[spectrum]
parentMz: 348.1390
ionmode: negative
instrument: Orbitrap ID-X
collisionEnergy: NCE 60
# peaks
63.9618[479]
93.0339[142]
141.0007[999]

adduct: [M-H]-
formula: C17H23N3O3S
smiles: Cc1cc(NC(=O)CCCS(=O)(=O)c2ccccc2)n(C(C)C)n1
